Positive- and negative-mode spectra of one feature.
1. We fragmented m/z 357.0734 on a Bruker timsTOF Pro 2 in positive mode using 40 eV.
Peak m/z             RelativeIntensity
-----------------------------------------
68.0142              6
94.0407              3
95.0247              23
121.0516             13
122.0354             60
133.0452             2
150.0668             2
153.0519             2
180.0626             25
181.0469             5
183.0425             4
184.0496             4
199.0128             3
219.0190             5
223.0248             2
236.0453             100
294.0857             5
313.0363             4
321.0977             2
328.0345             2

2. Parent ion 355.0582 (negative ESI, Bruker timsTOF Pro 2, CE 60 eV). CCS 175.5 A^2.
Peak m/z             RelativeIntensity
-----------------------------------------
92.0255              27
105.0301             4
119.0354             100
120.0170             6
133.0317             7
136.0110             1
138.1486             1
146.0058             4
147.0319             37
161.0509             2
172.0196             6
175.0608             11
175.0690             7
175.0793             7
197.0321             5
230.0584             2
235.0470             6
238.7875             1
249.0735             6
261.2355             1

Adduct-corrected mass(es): 356.0661 from 357.0734 as [M+H]+, 356.0655 from 355.0582 as [M-H]-.
1. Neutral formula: C15H12ClF3N4O
2. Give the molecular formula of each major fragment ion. from the [M+H]+ precursor, 236.0453 C10H10ClF3N+, 219.0190 C10H7ClF3+, 122.0354 C5H4N3O+
3. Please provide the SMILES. Nc1ncncc1C(=O)NC1(c2cc(C(F)(F)F)ccc2Cl)CC1
4. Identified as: 4-amino-N-{1-[2-chloro-5-(trifluoromethyl)phenyl]cyclopropyl}pyrimidine-5-carboxamide
